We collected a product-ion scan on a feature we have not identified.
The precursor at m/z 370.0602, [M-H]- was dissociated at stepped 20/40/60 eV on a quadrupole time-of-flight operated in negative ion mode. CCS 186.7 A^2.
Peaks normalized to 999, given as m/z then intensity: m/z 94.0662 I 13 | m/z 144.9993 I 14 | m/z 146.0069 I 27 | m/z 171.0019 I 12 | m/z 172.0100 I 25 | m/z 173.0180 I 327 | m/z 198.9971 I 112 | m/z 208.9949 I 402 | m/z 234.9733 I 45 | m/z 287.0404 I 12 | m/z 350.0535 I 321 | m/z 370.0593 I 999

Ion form [M-H]-; neutral M computed as 370.0602 + 1.0073 = 371.0675.
Elemental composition C16H16ClF2N3OS (+1.1 ppm, RDBE 9), picked from 146 formulas within 10 ppm.
Going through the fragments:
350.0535 C16H14ClFN3OS-, loss of hydrogen fluoride (FH)
234.9733 C10H4ClN2OS-, loss of C6H11F2N
208.9949 C9H6ClN2S-, loss of C7H9F2NO
198.9971 C10H3N2OS-, loss of C6H12ClF2N
173.0180 C9H5N2S-, loss of C7H10ClF2NO
Assign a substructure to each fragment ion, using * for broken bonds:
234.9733 *C(=O)Nc1ccc(-c2ccc(Cl)s2)nc1
208.9949 *Nc1ccc(-c2ccc(Cl)s2)nc1
198.9971 *C(=O)Nc1ccc(-c2ccc(*)s2)nc1
173.0180 *Nc1ccc(-c2ccc(*)s2)nc1
Best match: N-[6-(5-chlorothiophen-2-yl)pyridin-3-yl]-4,4-difluoroazepane-1-carboxamide (C16H16ClF2N3OS), SMILES O=C(Nc1ccc(-c2ccc(Cl)s2)nc1)N1CCCC(F)(F)CC1
